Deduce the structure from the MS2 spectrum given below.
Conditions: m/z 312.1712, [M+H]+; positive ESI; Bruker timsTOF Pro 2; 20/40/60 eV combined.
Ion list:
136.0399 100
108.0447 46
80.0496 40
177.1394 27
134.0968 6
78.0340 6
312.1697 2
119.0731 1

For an [M+H]+ ion, the uncharged species has mass 312.1712 - 1.0073 = 311.1639 Da.
Accurate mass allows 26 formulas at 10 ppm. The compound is C18H21N3O2 (+1.8 ppm, 10 rings plus double bonds).
How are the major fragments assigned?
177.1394 C11H17N2+, loss of C7H5NO2
136.0399 C7H6NO2+, loss of C11H16N2
134.0968 C9H12N+, loss of C9H10N2O2
108.0447 C6H6NO+, loss of C12H16N2O
80.0496 C5H6N+, loss of C13H16N2O2
78.0340 C5H4N+, loss of C13H18N2O2
Assign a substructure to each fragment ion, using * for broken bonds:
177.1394 *N1CCN(c2ccccc2C)CC1
136.0399 *C(=O)Cn1ccccc1=O
108.0447 *Cn1ccccc1=O
Confirmed: c1ccn(CC(=O)N2CCN(c3ccccc3C)CC2)c(=O)c1 (C18H21N3O2).
